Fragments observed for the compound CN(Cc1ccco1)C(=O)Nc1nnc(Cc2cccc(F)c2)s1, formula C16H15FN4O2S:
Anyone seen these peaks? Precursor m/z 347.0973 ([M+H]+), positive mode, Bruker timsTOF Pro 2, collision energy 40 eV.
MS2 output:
moz = 236.029; y = 100; assignment = C10H7FN3OS+ / moz = 210.050; y = 3; assignment = C9H9FN3S+ / moz = 139.992; y = 26; assignment = C4H2N3OS+ / moz = 109.046; y = 9; assignment = C7H6F+ / moz = 85.971; y = 4 / moz = 81.035; y = 74
CCS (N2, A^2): 180.4
